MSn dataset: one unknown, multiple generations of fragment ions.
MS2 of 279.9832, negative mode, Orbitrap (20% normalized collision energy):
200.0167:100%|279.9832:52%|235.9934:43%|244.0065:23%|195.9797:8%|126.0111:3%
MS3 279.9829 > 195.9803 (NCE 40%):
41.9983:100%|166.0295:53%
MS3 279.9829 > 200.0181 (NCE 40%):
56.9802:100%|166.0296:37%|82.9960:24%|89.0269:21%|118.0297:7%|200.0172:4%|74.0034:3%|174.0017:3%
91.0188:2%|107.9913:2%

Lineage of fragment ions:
C12H7ClNO3S- -(C4H4S)-> C8H3ClNO3-
C12H7ClNO3S- -(CHClO2)-> C11H6NOS-
Ionized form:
[M-H]-
Proposed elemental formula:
C12H8ClNO3S
Structure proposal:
O=C(O)c1ccc(Cl)c(NC(=O)c2cccs2)c1
Chemical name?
4-chloro-3-(thiophene-2-amido)benzoic acid
